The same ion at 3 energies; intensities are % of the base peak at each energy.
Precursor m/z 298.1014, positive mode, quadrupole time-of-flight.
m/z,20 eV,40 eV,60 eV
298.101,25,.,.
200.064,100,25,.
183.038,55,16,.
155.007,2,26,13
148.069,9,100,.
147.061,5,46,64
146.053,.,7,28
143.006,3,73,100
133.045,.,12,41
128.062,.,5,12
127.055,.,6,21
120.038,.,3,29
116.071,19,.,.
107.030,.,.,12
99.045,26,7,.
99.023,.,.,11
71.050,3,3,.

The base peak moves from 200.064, C10H12ClFN+, at the lowest energy to 143.006, C7H5ClF+, at the highest.
Q: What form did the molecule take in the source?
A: [M+H]+
Q: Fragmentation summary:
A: 200.064 C10H12ClFN+; 183.038 C10H9ClF+; 155.007 C8H5ClF+; 148.069 C10H9F+; 147.061 C10H8F+; 146.053 C10H7F+; 143.006 C7H5ClF+; 133.045 C9H6F+
Q: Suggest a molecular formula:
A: C15H17ClFNO2
Q: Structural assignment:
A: O=C(NCC1(c2ccc(F)cc2Cl)CC1)C1CCOC1
